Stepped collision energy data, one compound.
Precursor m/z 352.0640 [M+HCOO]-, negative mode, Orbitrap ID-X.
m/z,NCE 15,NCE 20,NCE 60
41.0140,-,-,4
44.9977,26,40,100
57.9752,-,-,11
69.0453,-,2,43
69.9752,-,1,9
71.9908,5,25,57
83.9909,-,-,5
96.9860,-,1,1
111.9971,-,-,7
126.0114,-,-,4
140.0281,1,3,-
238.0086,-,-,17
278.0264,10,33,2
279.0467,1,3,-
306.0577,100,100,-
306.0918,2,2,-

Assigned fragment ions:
306.0577 C13H13ClN5S-, 278.0264 C11H9ClN5S-, 71.9908 C2H2NS-
Formula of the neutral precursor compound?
C13H14ClN5S
Any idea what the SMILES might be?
N#CCSc1nnc(CNc2ccc(Cl)cc2)n1CC
